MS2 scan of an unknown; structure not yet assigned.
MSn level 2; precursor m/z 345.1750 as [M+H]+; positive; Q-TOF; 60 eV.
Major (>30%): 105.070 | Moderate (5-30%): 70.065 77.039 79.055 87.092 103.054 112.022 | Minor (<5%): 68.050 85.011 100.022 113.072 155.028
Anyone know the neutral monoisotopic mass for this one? 344.1671
Precursor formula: C18H25N4OS+
Key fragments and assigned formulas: 112.022 C5H6NS+; 105.070 C8H9+; 103.054 C8H7+; 87.092 C4H11N2+; 79.055 C6H7+; 77.039 C6H5+; 70.065 C4H8N+
Peak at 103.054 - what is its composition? C8H7+
From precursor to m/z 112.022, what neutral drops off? C13H19N3O
Any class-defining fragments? 77.039 = phenyl, 70.065 = pyrrolinium (proline/pyrrolidine immonium)
What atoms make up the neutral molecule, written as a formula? C18H24N4OS
Calc. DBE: 9
Anyone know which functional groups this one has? tertiary amine, urea, benzene ring, pyrrolidine, thiazole
SMILES: Cc1ncsc1CNC(=O)NC1CCN(C(C)c2ccccc2)C1
Compound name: 1-[(4-methyl-1,3-thiazol-5-yl)methyl]-3-[1-(1-phenylethyl)pyrrolidin-3-yl]urea
